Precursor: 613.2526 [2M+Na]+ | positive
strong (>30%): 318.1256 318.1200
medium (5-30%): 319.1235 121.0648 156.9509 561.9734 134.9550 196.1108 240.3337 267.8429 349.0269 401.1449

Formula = C17H17N3O2
Rdbe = 11
Smiles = Cc1ccc(Cc2noc(-c3noc4c3CCCC4)n2)cc1
Instrument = Bruker timsTOF Pro 2
Collision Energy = 20/40/60 eV combined
Ccs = 280.2
